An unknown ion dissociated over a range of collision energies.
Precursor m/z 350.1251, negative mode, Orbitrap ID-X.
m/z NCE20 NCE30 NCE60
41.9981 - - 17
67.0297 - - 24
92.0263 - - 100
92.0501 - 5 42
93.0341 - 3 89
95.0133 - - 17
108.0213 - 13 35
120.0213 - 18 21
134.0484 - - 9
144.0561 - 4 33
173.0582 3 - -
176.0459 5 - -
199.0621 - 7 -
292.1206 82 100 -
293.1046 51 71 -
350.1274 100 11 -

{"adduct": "[M-H]-", "formula": "C18H17N5O3", "smiles": "NC(=O)COc1ccc(C(=O)NCc2ccnc(-n3ccnc3)c2)cc1"}
